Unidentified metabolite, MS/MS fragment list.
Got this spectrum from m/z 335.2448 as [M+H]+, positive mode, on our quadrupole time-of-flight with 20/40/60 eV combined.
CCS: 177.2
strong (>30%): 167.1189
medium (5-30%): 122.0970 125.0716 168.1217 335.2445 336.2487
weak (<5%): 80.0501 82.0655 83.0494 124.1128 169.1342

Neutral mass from [M+H]+: 335.2448 - 1.0073 = 334.2375 Da.
Neutral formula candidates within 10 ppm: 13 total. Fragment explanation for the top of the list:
C18H30N4O2 +1.9 ppm, 91%
C11H27FN10O +6.6 ppm, 91%
C14H26N10 +10.0 ppm, 9%
Coverage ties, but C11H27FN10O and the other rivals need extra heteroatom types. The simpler C18H30N4O2 is right (+1.9 ppm; RDBE 6).
Given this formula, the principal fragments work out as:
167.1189 C9H15N2O+, loss of C9H16N2O
125.0716 C6H9N2O+, loss of C12H22N2O
122.0970 C8H12N+, loss of C10H19N3O2
Suggested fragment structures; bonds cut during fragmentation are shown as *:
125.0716 *C(=O)NCC1CCN(*)C1
122.0970 *CC1CCN(C2CC2)C1
With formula C18H30N4O2, the structure that explains the spectrum is CC1CC1C(=O)N1CCN(C(=O)NCC2CCN(C3CC3)C2)CC1.
